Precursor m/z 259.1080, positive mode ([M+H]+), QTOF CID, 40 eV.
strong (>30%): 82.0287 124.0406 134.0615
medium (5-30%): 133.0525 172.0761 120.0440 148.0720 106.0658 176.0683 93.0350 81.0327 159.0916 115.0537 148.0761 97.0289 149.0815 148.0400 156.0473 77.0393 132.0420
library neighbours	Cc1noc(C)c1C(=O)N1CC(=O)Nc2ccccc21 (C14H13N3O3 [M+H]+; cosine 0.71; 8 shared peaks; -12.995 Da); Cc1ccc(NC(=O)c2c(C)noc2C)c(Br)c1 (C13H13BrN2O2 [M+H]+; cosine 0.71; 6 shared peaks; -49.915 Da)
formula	C14H14N2O3
groups	amide, benzene ring
smiles	Cc1noc(C)c1C(=O)N1CCOc2ccccc21
